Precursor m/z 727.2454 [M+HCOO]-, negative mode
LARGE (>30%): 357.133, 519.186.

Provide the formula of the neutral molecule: C32H42O16
Exercise: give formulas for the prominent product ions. 519.186 C26H31O11-
What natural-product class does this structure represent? Shikimates and Phenylpropanoids / Lignans
Common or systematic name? Pinoresinol diglucoside
Connectivity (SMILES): COc1cc(C2OCC3C(c4ccc(OC5OC(CO)C(O)C(O)C5O)c(OC)c4)OCC23)ccc1OC1OC(CO)C(O)C(O)C1O
Detected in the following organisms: Eucommia ulmoides, Sedum sarmentosum, Eleutherococcus senticosus
Instrument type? Orbitrap ID-X
CE: 15% (normalized)
